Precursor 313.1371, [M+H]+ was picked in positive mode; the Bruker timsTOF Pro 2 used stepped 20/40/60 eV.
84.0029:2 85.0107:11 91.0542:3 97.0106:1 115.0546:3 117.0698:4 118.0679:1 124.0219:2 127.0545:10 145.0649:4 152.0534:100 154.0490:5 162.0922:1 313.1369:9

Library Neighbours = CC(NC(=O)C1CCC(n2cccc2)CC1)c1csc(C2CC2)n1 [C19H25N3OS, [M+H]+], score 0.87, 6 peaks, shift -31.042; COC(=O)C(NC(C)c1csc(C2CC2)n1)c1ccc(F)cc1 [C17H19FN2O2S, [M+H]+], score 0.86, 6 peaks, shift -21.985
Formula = C18H20N2OS
Fragments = 152.0534 C8H10NS+, 127.0545 C10H7+, 117.0698 C9H9+
Smiles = CC(NC(=O)C1CC1c1ccccc1)c1csc(C2CC2)n1
